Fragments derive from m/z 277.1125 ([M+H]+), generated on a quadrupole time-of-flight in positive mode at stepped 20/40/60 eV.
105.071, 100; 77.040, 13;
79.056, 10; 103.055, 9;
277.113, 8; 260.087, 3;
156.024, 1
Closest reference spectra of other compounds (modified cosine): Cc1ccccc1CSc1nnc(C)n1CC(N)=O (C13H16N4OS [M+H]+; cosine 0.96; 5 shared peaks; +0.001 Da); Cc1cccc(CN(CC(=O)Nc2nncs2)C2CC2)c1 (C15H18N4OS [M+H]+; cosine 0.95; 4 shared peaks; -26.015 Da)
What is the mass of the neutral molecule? 276.1045
Candidate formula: C13H16N4OS
Peak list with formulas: 105.071 C8H9+, 103.055 C8H7+, 79.056 C6H7+, 77.040 C6H5+
Structure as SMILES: Cc1cccc(CSc2nnc(C)n2CC(N)=O)c1
